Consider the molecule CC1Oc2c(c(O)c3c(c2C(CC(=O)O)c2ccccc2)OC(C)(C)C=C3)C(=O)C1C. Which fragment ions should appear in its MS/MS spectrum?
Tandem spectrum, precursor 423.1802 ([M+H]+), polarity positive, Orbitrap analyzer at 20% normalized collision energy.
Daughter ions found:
Dominant (>30%): m/z 275.1283 405.1707 107.0490
Intermediate (5-30%): m/z 149.0598 423.1811 363.1595
Minor (<5%): m/z 301.1071
